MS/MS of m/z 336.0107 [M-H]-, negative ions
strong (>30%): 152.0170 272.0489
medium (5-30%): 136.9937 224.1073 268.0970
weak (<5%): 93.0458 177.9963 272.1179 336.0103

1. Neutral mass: 337.0191
2. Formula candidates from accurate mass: C7H14Cl2FN5O3S (+0.4 ppm), C8H18Cl2N3O3PS (-1.1 ppm), C16H7F4NOS (-1.4 ppm), C13H14ClF2NOS2 (+1.9 ppm), C13H11N3O4S2 (-3.3 ppm); 47 CHNOPSFCl formulas within 5 ppm
3. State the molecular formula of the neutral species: C13H11N3O4S2
4. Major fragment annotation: 272.0489 C13H10N3O2S-; 152.0170 C7H6NOS-; 136.9937 C6H3NOS-
5. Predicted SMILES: CN1C(C(=O)Nc2ccccn2)=C(O)c2sccc2S1(=O)=O
6. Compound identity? tenoxicam
7. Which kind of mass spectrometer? Orbitrap ID-X
8. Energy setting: NCE 20
